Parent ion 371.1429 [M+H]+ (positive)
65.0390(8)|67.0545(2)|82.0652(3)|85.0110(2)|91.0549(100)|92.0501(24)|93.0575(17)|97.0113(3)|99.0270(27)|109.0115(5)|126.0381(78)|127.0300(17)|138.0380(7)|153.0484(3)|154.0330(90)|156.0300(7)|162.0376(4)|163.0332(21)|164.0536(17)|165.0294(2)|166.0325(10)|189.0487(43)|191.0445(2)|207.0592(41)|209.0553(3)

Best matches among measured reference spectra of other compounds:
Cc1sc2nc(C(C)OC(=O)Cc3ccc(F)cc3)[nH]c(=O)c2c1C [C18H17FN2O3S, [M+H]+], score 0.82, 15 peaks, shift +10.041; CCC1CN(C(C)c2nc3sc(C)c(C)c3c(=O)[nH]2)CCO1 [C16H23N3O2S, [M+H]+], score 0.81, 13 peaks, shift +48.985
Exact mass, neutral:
370.1351
Formula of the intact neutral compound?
C20H22N2O3S
Give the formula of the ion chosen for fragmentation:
C20H23N2O3S+
Fragment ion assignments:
207.0592 C10H11N2OS+; 189.0487 C10H9N2S+; 91.0549 C7H7+
Proposed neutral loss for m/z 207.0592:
C10H12O2
Fingerprint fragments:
91.0549 = benzyl/tropylium
Annotation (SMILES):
CCC(C(=O)OC(C)c1nc2sc(C)c(C)c2c(=O)[nH]1)c1ccccc1
What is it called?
1-{5,6-dimethyl-4-oxo-3H,4H-thieno[2,3-d]pyrimidin-2-yl}ethyl 2-phenylbutanoate
Instrument:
Bruker timsTOF Pro 2
Energy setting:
60 eV
CCS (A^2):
185.5
